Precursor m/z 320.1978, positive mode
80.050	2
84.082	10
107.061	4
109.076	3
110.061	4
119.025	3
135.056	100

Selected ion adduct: [M+H]+. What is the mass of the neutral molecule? 319.1896. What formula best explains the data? C17H25N3O3. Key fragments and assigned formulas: 135.056 C7H7N2O+; 119.025 C6H3N2O+; 110.061 C6H8NO+; 107.061 C6H7N2+; 84.082 C5H10N+. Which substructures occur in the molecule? ester; urea; pyridine; piperidine. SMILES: Cc1cnccc1NC(=O)N1CCCC(C(=O)OC(C)(C)C)C1. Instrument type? Bruker timsTOF Pro 2. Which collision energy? 60 eV. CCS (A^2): 179.9.
